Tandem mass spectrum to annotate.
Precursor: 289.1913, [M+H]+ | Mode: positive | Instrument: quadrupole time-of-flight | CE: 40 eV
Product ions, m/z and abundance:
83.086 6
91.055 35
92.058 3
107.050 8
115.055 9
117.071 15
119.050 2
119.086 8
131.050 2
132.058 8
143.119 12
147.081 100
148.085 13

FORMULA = C17H24N2O2
SMILES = COc1cccc2c1CCC2NC(=O)NC1CCCCC1
